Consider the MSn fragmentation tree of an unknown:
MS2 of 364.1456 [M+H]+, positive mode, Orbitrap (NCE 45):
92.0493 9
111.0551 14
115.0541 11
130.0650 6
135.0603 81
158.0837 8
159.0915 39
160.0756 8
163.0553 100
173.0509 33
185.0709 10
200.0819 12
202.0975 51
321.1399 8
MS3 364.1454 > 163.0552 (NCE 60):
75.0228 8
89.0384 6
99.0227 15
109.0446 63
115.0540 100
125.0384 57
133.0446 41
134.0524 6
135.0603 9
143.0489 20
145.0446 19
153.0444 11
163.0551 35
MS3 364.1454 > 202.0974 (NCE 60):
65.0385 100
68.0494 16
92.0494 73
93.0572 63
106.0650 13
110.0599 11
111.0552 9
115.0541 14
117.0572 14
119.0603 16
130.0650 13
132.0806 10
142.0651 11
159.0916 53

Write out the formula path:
C21H19FN3O2+ -(C11H11N3O)-> C10H8FO+
C21H19FN3O2+ -(C10H7FO)-> C11H12N3O+
Which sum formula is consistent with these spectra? C21H18FN3O2
Deduced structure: Cc1ccnc(Oc2ccc(NC(=O)C3CC3c3ccc(F)cc3)cc2)n1
